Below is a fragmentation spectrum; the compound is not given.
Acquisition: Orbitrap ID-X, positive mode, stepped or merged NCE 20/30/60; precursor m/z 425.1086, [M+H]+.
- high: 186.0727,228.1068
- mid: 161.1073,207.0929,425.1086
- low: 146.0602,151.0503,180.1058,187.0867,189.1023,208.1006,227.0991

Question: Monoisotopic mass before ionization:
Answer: 424.1017
Question: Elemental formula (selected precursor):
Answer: C18H19F2N4O4S+
Question: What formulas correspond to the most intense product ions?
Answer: 207.0929 C11H12FN2O+, 187.0867 C11H11N2O+, 186.0727 C9H10F2NO+, 161.1073 C10H13N2+
Question: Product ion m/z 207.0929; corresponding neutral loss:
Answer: C7H7FN2O3S
Question: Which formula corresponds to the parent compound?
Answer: C18H18F2N4O4S
Question: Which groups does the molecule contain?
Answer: aniline nitrogen; sulfonamide; benzene ring; piperazine; imidazole
Question: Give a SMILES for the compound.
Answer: O=c1[nH]c2ccc(S(=O)(=O)N3CCN(c4ccccc4OC(F)F)CC3)cc2[nH]1
